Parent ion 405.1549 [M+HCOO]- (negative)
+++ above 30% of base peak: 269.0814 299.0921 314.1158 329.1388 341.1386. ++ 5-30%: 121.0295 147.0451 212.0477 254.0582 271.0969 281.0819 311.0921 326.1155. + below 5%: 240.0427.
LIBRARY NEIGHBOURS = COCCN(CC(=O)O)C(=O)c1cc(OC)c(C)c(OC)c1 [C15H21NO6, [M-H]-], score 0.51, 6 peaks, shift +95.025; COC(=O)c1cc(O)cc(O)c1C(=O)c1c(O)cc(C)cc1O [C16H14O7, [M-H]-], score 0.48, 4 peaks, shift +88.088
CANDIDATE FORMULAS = C20H24O6 (-1.6 ppm), C11H26FN4O6P (-1.9 ppm), C11H26F2N6OS2 (-2.9 ppm), C9H26ClN8O3P (+3.6 ppm), C15H27F3O4S (-4.2 ppm); 40 CHNOPSFCl formulas within 5 ppm
FORMULA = C20H24O6
FRAGMENTS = 341.1386 C20H21O5-; 329.1388 C19H21O5-; 326.1155 C19H18O5-; 314.1158 C18H18O5-; 311.0921 C18H15O5-; 299.0921 C17H15O5-; 269.0814 C16H13O4-; 121.0295 C7H5O2-
CLASS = Phenylpropanoids and polyketides > 2-arylbenzofuran flavonoids
NP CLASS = Shikimates and Phenylpropanoids > Lignans > Neolignans
NAME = Dihydrodehydrodiconiferyl alcohol
SMILES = COc1cc(C2Oc3c(OC)cc(CCCO)cc3C2CO)ccc1O
REPORTED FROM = Santalum album, Eucommia ulmoides, Vitex rotundifolia, Vitex negundo and 7 more
INSTRUMENT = Orbitrap ID-X, MSn scans merged into one pseudo-MS2
COLLISION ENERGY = NCE 15/20/40/60 merged
